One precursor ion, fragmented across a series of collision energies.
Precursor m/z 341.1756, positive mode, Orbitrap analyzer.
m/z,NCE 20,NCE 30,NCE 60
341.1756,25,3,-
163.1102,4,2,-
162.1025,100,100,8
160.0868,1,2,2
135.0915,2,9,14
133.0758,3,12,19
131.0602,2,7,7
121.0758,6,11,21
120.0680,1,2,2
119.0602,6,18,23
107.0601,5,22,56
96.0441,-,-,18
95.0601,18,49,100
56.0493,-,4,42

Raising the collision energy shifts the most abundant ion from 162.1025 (C9H12N3+) to 95.0601 (C5H7N2+).
{"adduct": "[M+H]+", "formula": "C22H20N4", "smiles": "c1ccc(N2CCN(N=C3c4ccccc4-c4ccccc43)CC2)nc1"}
